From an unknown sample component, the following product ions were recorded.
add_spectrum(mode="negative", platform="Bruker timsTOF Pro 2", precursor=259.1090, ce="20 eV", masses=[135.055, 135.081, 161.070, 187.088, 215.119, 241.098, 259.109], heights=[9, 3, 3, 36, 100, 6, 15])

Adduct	[M-H]-
Formula	C14H16N2O3
Smiles	C(=O)(NC1CC1C1CC1C(=O)O)c1cc(C)ccn1
